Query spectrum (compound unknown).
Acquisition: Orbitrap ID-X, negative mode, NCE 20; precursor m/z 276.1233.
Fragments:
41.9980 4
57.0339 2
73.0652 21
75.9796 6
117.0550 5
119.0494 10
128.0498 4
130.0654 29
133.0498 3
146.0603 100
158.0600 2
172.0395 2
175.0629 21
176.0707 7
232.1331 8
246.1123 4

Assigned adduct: [M-H]-. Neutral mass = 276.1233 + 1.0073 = 277.1306 Da.
Candidates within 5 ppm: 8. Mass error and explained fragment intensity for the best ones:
C9H20N5O3P +0.7 ppm, 31%
C16H20FNS +1.9 ppm, 15%
C13H21F2NOS -2.2 ppm, 18%
C8H16FN7O3 +2.6 ppm, 91%
C15H19NO4 -3.0 ppm, 100%
Given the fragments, C15H19NO4 is the most plausible formula (-3.0 ppm; RDBE 7).
Explained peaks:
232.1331 C14H18NO2-, loss of carbon dioxide (CO2)
176.0707 C10H10NO2-, loss of a Boc group, as isobutene + CO2 (C5H8O2)
175.0629 C10H9NO2-, loss of C5H9O2
146.0603 C9H8NO-, loss of C6H10O3
130.0654 C9H8N-, loss of C6H10O4
119.0494 C8H7O-, loss of C7H11NO3
73.0652 C4H9O-, loss of C11H9NO3
Putative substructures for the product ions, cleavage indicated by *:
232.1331 *C1c2ccccc2CCN1C(=O)OC(C)(C)C
176.0707 *N1CCc2ccccc2C1C(=O)O
175.0629 *N1CCc2ccccc2C1C(=O)O
130.0654 *C1c2ccccc2CCN1*
Our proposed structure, CC(C)(C)OC(=O)N1CCc2ccccc2C1C(=O)O, matches the formula C15H19NO4.
Similar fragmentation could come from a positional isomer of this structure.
